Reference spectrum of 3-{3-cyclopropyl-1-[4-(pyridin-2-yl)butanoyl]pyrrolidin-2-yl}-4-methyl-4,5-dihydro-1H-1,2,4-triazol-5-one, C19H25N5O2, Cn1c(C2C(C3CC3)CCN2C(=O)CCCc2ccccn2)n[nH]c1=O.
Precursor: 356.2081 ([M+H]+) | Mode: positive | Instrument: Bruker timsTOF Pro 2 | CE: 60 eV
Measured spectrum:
92.050: I = 18
120.082: I = 100
148.077: I = 6
CCS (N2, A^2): 181.1
